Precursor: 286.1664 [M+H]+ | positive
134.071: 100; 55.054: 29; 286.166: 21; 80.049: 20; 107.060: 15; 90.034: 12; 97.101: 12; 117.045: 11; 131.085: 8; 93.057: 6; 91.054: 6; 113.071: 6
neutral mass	285.1590
formula	C15H19N5O
name	2-CYCLOHEXYL-N-[3-(1H-1,2,3,4-TETRAAZOL-1-YL)PHENYL]ACETAMIDE
smiles	O=C(CC1CCCCC1)Nc1cccc(-n2cnnn2)c1
instrument	Orbitrap ID-X, MSn scans merged into one pseudo-MS2
collision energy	stepped or merged NCE 20/30/40/60
